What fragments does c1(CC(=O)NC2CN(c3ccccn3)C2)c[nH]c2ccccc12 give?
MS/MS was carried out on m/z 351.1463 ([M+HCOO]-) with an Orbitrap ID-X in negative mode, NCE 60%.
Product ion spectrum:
41.998 , 92 CNO-
44.998 , 57
93.045 , 61 C5H5N2-
128.050 , 27 C9H6N-
130.065 , 100 C9H8N-
133.077 , 10
142.065 , 31 C10H8N-
146.060 , 10
199.087 , 16 C12H11N2O-
